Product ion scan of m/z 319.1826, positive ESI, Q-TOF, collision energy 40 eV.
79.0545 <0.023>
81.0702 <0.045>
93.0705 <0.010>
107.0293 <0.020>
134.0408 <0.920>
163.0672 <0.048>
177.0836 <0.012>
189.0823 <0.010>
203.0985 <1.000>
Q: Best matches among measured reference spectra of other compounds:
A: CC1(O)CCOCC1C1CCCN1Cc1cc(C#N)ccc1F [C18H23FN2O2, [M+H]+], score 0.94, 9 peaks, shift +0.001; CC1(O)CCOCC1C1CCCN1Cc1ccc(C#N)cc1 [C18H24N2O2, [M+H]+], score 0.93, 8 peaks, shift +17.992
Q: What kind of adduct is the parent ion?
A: [M+H]+
Q: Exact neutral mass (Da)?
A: 318.1744
Q: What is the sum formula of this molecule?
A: C18H23FN2O2
Q: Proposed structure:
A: CC1(O)CCOCC1C1CCCN1Cc1ccc(C#N)c(F)c1
Q: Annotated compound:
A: 2-fluoro-4-{[2-(4-hydroxy-4-methyloxan-3-yl)pyrrolidin-1-yl]methyl}benzonitrile
